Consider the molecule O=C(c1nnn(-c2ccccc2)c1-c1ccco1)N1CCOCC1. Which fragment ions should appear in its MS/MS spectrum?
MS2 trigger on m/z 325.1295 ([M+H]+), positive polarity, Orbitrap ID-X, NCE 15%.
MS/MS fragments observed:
Peak m/z, Height, assignment
70.0283, 206, C3H4NO+
86.0596, 64, C4H8NO+
114.0545, 642, C5H8NO2+
166.0858, 37, 
176.0703, 42, 
182.0597, 81, 
184.0753, 190, 
204.0652, 191, 
205.0731, 68, 
210.0547, 367, 
212.0703, 709, 
225.1019, 54, 
238.0610, 32, C13H8N3O2+
241.0968, 113, 
251.1175, 70, 
253.0969, 80, 
256.0714, 35, 
269.1283, 261, 
297.1234, 1000, 
325.1292, 522, C17H17N4O3+
